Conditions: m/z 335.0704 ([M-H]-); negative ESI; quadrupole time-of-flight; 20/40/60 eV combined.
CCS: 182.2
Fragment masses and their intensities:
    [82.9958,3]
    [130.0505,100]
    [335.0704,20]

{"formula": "C15H16N2O5S", "fragments": "130.0505 C5H8NO3-; 82.9958 C4H3S-", "smiles": "Cc1oc(-c2cccs2)nc1CC(=O)N1CCOC(C(=O)O)C1"}
